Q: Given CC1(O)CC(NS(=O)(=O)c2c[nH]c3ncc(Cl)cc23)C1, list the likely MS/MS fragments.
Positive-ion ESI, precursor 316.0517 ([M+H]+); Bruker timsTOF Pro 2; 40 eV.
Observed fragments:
mz_values = np.array([84.0808,117.0454,118.0521,133.0637,141.0217,151.0061,152.0141,167.0013,169.0151,214.9686,231.9951])
intensity_values = np.array([6,5,3,2,2,11,100,43,7,20,25])
ion = ["C5H10N+","C7H5N2+","C7H6N2+","","","C7H4ClN2+","","","","C7H4ClN2O2S+","C7H7ClN3O2S+"]
